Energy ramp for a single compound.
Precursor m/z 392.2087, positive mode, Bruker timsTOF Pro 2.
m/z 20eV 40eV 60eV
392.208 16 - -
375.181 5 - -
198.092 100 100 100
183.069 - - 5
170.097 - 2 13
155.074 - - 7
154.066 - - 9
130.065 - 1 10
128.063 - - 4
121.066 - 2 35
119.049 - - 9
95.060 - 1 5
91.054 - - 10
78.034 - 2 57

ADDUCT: [M+H]+
FRAGMENTS: 198.092 C13H12NO+, 170.097 C12H12N+, 130.065 C9H8N+, 121.066 C8H9O+, 91.054 C7H7+, 78.034 C5H4N+
FORMULA: C22H25N5O2
SMILES: Cc1cc(CNC2CCC(=O)NC2c2cnn(C)c2)ccc1Oc1cccnc1
NAME: (5R,6S)-6-(1-methyl-1H-pyrazol-4-yl)-5-({[3-methyl-4-(pyridin-3-yloxy)phenyl]methyl}amino)piperidin-2-one
